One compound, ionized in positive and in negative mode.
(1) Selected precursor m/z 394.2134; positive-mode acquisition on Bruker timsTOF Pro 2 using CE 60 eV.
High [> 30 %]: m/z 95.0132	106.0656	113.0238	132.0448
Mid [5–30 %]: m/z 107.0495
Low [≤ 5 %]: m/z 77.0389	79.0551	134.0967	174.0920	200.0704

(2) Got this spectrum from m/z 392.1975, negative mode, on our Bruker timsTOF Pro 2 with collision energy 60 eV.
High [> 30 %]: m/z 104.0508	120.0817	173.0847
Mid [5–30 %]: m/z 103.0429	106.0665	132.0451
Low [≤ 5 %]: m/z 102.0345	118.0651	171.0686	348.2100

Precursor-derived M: 393.2061 from 394.2134 as [M+H]+, 393.2048 from 392.1975 as [M-H]-.
formula: C23H27N3O3
fragments: from the [M-H]- precursor, 173.0847 C11H11NO-; 120.0817 C8H10N-; 106.0665 C7H8N-; 104.0508 C7H6N-; 103.0429 C7H5N-
smiles: c1cc(C)cc(N2CCN(Cc3ccc(NC(=O)C4(C(=O)O)CC4)cc3)CC2)c1
name: 1-[(4-{[4-(3-methylphenyl)piperazin-1-yl]methyl}phenyl)carbamoyl]cyclopropane-1-carboxylic acid
